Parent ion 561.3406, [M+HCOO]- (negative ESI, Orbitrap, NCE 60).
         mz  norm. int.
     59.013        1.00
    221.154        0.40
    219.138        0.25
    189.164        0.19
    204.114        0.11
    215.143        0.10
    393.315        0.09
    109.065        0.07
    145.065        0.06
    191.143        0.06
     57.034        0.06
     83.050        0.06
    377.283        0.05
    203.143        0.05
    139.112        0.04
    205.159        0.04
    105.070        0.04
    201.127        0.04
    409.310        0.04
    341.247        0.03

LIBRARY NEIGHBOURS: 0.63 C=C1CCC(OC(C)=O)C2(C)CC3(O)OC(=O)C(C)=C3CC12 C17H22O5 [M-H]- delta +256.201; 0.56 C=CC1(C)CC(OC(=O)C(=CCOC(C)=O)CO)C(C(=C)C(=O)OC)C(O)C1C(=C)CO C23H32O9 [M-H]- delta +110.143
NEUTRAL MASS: 516.3451
FORMULA: C31H48O6
PRECURSOR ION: C32H49O8-
DIAGNOSTIC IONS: 59.013 = acetate or sugar cross-ring ion
CLASS: Steroids and steroid derivatives / Steroid esters
SMILES: CC(=O)OC1CC2(C)C(CC(O)C3C4(C)CCC(O)C(C)C4CCC32C)C1=C(CCC=C(C)C)C(=O)O
NAME: fusidic acid
REPORTED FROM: Escherichia coli
